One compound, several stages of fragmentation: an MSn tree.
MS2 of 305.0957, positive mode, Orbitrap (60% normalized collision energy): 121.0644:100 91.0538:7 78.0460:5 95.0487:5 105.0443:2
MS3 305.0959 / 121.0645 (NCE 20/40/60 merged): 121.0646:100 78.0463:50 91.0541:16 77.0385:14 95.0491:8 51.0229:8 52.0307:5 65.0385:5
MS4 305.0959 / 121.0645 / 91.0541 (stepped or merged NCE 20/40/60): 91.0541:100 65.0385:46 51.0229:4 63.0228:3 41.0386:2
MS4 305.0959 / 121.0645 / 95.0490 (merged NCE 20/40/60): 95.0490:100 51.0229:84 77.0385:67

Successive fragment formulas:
C15H17N2O3S+, minus C7H8N2O2S gives C8H9O+, minus CH2O gives C7H7+
C15H17N2O3S+, minus C7H8N2O2S gives C8H9O+, minus C2H2 gives C6H7O+
1. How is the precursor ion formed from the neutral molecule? [M+H]+
2. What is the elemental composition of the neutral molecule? C15H16N2O3S
3. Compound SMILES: COc1ccc(CSCC(=O)NN=Cc2ccco2)cc1
4. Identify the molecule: N'-(2-furylmethylene)-2-[(4-methoxybenzyl)sulfanyl]acetohydrazide
